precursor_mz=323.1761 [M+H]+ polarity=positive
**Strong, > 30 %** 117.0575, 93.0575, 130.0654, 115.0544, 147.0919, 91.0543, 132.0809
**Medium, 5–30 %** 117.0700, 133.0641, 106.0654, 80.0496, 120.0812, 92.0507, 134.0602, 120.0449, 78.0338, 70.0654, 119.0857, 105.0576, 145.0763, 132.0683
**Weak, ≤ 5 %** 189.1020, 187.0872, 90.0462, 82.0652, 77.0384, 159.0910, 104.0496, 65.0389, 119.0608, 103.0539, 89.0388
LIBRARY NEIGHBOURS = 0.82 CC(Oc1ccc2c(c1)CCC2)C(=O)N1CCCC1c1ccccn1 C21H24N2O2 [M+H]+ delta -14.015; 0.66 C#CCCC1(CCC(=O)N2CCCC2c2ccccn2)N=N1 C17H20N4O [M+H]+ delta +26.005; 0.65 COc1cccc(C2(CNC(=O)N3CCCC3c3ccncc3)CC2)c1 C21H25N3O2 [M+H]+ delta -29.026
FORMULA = C20H22N2O2
PRECURSOR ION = C20H23N2O2+
DIAGNOSTIC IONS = 91.0543 = benzyl/tropylium
SMILES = O=C(COc1ccc2c(c1)CCC2)N1CCCC1c1ccccn1
INSTRUMENT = Bruker timsTOF Pro 2
COLLISION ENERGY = 60 eV
CCS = 175.0
